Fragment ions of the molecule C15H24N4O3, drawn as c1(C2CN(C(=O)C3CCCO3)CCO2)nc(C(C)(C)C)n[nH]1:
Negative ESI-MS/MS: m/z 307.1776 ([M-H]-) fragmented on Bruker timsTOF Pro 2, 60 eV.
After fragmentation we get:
163.099:100 138.104:60 150.104:57 122.072:50 179.131:47 137.096:41 115.040:32 209.142:29 123.079:28 134.073:17 137.058:14 175.097:12 191.131:9 165.116:8 149.094:7 152.083:6
CCS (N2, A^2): 175.9
